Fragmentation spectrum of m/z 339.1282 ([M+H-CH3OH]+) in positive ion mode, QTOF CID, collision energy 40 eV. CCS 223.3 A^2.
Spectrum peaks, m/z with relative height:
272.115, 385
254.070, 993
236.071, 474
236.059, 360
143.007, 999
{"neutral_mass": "370.1459", "candidate_formulas": "C18H24ClFN2O3 (+3.2 ppm), C16H20F2N4O4 (+5.1 ppm), C13H27ClN4O4S (+8.1 ppm), C12H27N4O5PS (+8.5 ppm); 91 CHNOPSFCl formulas within 10 ppm", "formula": "C18H24ClFN2O3", "fragments": "143.007 C7H5ClF+", "smiles": "N1(C(=O)NC(c2ccc(F)c(Cl)c2)C2CC2)CC(OC)CC1COC", "name": "(2S,4S)-N-[(3-chloro-4-fluorophenyl)(cyclopropyl)methyl]-4-methoxy-2-(methoxymethyl)pyrrolidine-1-carboxamide"}
